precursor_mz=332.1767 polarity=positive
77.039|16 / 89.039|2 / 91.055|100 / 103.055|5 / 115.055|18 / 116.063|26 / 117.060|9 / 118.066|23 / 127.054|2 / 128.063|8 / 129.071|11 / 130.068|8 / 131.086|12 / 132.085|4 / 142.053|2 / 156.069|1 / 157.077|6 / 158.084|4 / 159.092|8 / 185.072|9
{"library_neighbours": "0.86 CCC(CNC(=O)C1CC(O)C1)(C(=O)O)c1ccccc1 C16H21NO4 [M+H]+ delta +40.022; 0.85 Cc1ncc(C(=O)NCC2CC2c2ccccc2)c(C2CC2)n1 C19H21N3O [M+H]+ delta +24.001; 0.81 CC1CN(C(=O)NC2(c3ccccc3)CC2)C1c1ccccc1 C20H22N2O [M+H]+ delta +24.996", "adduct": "[M+H]+", "neutral_mass": "331.1685", "formula": "C21H21N3O", "precursor_ion": "C21H22N3O+", "diagnostic_ions": "91.055 = benzyl/tropylium, 77.039 = phenyl", "smiles": "Cc1c(C(=O)NC(c2ccccc2)C2CC2)cnn1-c1ccccc1", "name": "N-[cyclopropyl(phenyl)methyl]-5-methyl-1-phenyl-1H-pyrazole-4-carboxamide", "instrument": "Bruker timsTOF Pro 2", "collision_energy": "60 eV", "ccs": "189.9"}
